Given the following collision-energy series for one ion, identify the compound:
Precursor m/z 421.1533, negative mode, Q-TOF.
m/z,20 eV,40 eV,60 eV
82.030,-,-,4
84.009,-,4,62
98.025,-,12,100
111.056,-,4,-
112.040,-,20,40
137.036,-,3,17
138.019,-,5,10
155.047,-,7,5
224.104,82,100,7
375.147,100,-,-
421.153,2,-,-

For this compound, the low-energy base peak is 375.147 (C18H20FN4O4-) and the high-energy base peak is 98.025 (C4H4NO2-).
Question: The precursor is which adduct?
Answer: [M+HCOO]-
Question: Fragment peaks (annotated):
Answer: 375.147 C18H20FN4O4-; 224.104 C10H14N3O3-; 137.036 C6H5N2O2-; 112.040 C5H6NO2-; 98.025 C4H4NO2-; 84.009 C3H2NO2-
Question: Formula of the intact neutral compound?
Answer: C18H21FN4O4
Question: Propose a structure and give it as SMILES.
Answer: O=C(CN1C(=O)CCC1=O)N1CCN(C(=O)NCc2ccc(F)cc2)CC1
